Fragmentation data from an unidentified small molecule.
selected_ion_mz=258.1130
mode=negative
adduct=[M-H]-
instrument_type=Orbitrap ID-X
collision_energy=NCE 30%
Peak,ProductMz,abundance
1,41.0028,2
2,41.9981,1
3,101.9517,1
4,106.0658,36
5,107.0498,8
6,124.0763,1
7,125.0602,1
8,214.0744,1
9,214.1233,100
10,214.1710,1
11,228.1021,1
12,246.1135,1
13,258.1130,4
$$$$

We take [M-H]-, so the intact neutral weighs 258.1130 + 1.0073 = 259.1203 Da.
Mass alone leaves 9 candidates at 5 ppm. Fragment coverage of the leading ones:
C9H18N5O2P +1.8 ppm, 98%
C15H17NO3 -2.2 ppm, 99%
C6H19FN5O3P -2.6 ppm, 99%
Result: C15H17NO3 (-2.2 ppm, RDBE 8). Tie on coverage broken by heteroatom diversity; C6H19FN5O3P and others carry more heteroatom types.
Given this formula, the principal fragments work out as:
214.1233 C14H16NO-, loss of carbon dioxide (CO2)
107.0498 C7H7O-, loss of C8H9NO2
106.0658 C7H8N-, loss of C8H8O3
Bond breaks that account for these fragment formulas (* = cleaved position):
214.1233 *c1cc(NC(=O)C2C3CCCC32)ccc1C
107.0498 *C(=O)C1C2CCCC21
106.0658 *Nc1ccc(C)c(*)c1
Verdict: Cc1ccc(NC(=O)C2C3CCCC32)cc1C(=O)O (formula C15H17NO3).
